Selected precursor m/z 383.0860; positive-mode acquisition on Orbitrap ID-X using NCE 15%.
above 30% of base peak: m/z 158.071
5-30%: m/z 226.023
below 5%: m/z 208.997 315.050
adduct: [M+H]+
formula: C19H19BrN4
name: {[1-(3-bromophenyl)cyclopropyl]methyl}[(1H-imidazol-2-yl)(pyridin-3-yl)methyl]amine
smiles: c1ccncc1C(NCC1(c2cccc(Br)c2)CC1)c1ncc[nH]1
